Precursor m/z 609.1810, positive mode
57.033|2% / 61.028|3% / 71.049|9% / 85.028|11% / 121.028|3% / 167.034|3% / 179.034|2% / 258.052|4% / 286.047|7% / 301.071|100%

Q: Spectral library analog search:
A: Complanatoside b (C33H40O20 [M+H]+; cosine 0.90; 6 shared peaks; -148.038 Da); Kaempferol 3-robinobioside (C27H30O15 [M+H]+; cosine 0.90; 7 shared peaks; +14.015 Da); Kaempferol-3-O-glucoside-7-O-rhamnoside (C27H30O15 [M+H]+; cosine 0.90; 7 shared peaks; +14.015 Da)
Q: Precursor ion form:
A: [M+H]+
Q: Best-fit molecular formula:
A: C28H32O15
Q: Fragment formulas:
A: 301.071 C16H13O6+, 85.028 C4H5O2+, 71.049 C4H7O+
Q: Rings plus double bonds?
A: 13
Q: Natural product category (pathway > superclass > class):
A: Shikimates and Phenylpropanoids > Flavonoids
Q: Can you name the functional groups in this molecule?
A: phenol, alcohol, methoxy, glycoside, benzene ring
Q: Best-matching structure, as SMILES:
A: COc1ccc(-c2oc3cc(OC4OC(C)C(O)C(O)C4O)cc(O)c3c(=O)c2OC2OC(CO)C(O)C(O)C2O)cc1
Q: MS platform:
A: Orbitrap ID-X
Q: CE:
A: NCE 60%
